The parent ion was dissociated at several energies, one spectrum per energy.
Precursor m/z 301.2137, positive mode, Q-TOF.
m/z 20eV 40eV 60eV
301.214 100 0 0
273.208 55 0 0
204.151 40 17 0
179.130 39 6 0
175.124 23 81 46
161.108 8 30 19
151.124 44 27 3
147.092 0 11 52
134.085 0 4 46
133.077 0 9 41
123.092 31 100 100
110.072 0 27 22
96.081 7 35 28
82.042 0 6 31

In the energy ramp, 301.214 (C16H25N6+) starts as the base peak and 123.092 (C7H11N2+) ends as it.
{"adduct": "[M+H]+", "formula": "C16H24N6", "smiles": "CCn1nncc1CN1CCCC1c1nc2c([nH]1)CCCC2"}
